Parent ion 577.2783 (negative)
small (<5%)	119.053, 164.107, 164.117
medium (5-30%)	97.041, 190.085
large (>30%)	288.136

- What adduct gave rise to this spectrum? [2M-H]-
- So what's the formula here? C15H19N3O3
- Which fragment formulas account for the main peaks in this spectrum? 288.136 C15H18N3O3-; 164.107 C10H14NO-; 97.041 C4H5N2O-
- Connectivity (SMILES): c1(O)ccc(CCC(C)NC(=O)Nc2cc(C)no2)cc1
- Which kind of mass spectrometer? Bruker timsTOF Pro 2
- CE: stepped 20/40/60 eV
- Collision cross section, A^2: 225.9
